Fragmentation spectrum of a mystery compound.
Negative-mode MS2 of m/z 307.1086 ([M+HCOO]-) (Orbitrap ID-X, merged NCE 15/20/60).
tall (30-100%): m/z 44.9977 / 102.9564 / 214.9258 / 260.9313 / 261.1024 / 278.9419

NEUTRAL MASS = 262.1106
PRECURSOR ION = C18H15N2O3-
FRAGMENTS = 261.1024 C17H13N2O-
NEUTRAL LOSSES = CH2O2 (formic acid from the adduct) to 261.1024
FORMULA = C17H14N2O
RDBE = 12
GROUPS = amide; benzene ring; pyridine
SMILES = O=C(NCc1ccccc1)c1ccc2ncccc2c1
NAME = N-benzylquinoline-6-carboxamide
